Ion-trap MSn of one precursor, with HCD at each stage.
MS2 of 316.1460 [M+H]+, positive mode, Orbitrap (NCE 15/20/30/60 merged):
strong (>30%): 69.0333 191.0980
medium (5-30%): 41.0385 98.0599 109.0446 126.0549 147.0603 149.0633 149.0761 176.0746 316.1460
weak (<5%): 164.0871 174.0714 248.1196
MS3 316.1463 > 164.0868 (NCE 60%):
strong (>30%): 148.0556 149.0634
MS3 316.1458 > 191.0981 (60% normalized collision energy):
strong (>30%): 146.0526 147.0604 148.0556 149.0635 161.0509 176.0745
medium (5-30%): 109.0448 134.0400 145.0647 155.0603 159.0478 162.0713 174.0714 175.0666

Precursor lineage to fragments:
C17H19FN3O2+ -(C6H7NO2)-> C11H12FN2+
- What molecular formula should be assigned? C17H18FN3O2
- Report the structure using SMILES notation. Cc1ccc(F)cc1C1(c2noc(CNC(=O)C3CC3)n2)CC1
